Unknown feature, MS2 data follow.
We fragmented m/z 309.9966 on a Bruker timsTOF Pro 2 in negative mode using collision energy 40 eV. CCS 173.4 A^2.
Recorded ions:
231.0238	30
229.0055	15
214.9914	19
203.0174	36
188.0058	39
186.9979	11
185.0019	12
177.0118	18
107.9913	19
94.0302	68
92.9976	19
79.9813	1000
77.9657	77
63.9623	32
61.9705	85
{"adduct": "[M-H]-", "formula": "C11H9N3O4S2", "smiles": "Cc1oc(-c2nc(-c3ccsc3)no2)cc1S(N)(=O)=O"}
